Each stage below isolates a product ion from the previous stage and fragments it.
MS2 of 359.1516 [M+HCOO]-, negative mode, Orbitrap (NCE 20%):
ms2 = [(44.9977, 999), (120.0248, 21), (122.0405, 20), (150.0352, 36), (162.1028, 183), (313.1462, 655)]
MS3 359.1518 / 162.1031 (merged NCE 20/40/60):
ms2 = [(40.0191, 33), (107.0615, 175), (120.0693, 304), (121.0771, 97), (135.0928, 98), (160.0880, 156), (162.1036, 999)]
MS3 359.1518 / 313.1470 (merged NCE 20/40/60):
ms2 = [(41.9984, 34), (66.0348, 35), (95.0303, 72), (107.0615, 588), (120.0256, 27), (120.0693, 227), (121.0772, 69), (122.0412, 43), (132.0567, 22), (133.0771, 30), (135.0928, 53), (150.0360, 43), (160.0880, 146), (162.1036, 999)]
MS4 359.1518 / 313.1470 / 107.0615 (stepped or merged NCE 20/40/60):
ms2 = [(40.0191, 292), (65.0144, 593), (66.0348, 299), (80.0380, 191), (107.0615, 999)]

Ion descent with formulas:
C18H20FN4O3-, minus C9H8FNO3 gives C9H12N3-
C18H20FN4O3-, minus CH2O2 gives C17H18FN4O-, minus C11H11FN2O gives C6H7N2-
Formula: C17H19FN4O
Smiles: O=C(NCc1ccc(F)cc1)N1CCn2nc(C3CC3)cc2C1
